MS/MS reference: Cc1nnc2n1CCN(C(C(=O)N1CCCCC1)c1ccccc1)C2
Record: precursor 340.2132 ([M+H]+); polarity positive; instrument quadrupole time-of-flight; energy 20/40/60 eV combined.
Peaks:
strong (>30%): 138.091 [C8H12NO+] 174.128 [C12H16N+] 340.214 [C19H26N5O+]
medium (5-30%): 91.055 [C7H7+] 123.067 [C5H7N4+] 137.083 [C6H9N4+] 204.139 [C13H18NO+] 227.130 [C13H15N4+]
weak (<5%): 83.049 [C5H7O+] 84.082 [C5H10N+] 96.056 [C4H6N3+] 104.062 [C8H8+] 111.079 [C7H11O+] 199.124 [C13H15N2+]
Ion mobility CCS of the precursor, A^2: 180.9
